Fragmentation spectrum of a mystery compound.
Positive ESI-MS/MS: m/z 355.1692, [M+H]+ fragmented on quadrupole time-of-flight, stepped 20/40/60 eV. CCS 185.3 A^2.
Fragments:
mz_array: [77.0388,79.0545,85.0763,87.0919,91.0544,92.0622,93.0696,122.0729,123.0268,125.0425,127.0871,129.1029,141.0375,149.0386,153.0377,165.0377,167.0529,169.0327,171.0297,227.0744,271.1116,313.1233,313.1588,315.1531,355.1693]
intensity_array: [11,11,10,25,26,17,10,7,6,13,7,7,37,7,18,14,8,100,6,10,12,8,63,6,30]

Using [M+H]+, the arithmetic 355.1692 - 1.0073 gives 354.1619 Da for M.
Entry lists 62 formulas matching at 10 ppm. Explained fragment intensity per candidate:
C10H26N8O2S2 -0.3 ppm, 81%
C17H26N2O4S +1.7 ppm, 97%
C18H19FN6O +4.2 ppm, 77%
C11H27N6O3PS +4.6 ppm, 96%
C10H23FN8O3S +6.0 ppm, 94%
On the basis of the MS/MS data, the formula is C17H26N2O4S (+1.7 ppm; 6 rings and double bonds).
Main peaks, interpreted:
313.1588 C15H25N2O3S+, loss of ketene (C2H2O)
169.0327 C8H9O2S+, loss of C9H18N2O2
153.0377 C8H9OS+, loss of C9H18N2O3
141.0375 C7H9OS+, loss of C10H18N2O3
92.0622 C7H8+, loss of C10H19N2O4S
91.0544 C7H7+, loss of C10H20N2O4S
87.0919 C4H11N2+, loss of C13H16O4S
Substructure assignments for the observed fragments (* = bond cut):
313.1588 *N1CCN(S(=O)(=O)c2cc(C)c(C)cc2OCCC)CC1
169.0327 *c1cc(C)c(C)cc1S(*)(=O)=O
87.0919 *N1CCN(*)CC1
Result: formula C17H26N2O4S, SMILES CCCOc1cc(C)c(C)cc1S(=O)(=O)N1CCN(C(C)=O)CC1
